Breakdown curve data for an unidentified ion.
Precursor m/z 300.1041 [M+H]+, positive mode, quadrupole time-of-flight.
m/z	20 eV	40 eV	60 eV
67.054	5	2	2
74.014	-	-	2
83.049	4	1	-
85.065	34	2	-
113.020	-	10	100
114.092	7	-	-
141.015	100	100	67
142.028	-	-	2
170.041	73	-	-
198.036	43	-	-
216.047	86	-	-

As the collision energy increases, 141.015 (C7H3F2O+) gives way to 113.020 (C6H3F2+) as the dominant ion.
Formula	C14H15F2NO4
Smiles	O=C(O)CN(C(=O)c1cc(F)ccc1F)C1CCOCC1
